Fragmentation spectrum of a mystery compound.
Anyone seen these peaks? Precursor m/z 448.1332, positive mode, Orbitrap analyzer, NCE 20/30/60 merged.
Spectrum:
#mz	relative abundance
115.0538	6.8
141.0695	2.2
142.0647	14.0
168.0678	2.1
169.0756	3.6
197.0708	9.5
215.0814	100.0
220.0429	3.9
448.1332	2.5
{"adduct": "[M+H]+", "formula": "C24H21N3O4S", "smiles": "c1(NC(=O)c2[nH]nc3c2CCc2ccccc2-3)ccc2sc(C(=O)OC)c(OCC)c2c1", "name": "METHYL 5-{1H,4H,5H-BENZO[G]INDAZOLE-3-AMIDO}-3-ETHOXY-1-BENZOTHIOPHENE-2-CARBOXYLATE"}
